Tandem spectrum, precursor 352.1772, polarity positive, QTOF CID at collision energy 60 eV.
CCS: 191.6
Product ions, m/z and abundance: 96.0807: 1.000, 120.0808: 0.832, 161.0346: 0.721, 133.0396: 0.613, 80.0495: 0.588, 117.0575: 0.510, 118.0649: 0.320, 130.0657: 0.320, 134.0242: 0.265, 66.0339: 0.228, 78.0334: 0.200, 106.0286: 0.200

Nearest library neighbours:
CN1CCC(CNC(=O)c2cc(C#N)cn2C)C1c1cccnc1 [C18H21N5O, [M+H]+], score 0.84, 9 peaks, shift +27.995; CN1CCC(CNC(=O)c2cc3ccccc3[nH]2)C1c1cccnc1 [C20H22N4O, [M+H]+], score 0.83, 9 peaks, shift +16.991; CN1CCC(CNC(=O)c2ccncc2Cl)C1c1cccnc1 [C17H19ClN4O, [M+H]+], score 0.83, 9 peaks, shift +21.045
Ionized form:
[M+H]+
What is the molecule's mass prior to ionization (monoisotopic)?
351.1695
What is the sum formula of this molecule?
C19H21N5O2
Translate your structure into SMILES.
c1ncccc1C1C(CNC(=O)c2cnc3onc(C)c3c2)CCN1C
